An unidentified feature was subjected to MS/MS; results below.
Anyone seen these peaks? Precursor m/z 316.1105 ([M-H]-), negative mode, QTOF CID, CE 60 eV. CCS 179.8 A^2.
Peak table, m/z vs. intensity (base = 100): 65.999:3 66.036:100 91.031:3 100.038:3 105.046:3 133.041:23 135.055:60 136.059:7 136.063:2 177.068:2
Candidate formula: C16H16FN3O3. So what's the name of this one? 2-cyclopropyl-N-[1-(3-fluorophenyl)-2-hydroxyethyl]-6-oxo-1,6-dihydropyrimidine-4-carboxamide. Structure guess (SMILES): O=C(NC(CO)c1cccc(F)c1)c1cc(=O)[nH]c(C2CC2)n1.
